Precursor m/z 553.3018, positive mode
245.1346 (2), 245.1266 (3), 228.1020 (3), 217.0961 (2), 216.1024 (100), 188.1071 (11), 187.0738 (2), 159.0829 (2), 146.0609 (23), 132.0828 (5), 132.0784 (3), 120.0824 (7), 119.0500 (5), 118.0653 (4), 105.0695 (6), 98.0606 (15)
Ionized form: [2M+H]+
Computed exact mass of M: 276.1474
What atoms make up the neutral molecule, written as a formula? C15H20N2O3
Major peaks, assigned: 146.0609 C9H8NO+; 120.0824 C8H10N+; 98.0606 C5H8NO+
Structure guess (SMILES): COCc1ccccc1CNC(=O)C1(C)CNC(=O)C1
Which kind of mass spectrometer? Bruker timsTOF Pro 2
Energy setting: 60 eV
Collision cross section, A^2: 227.4
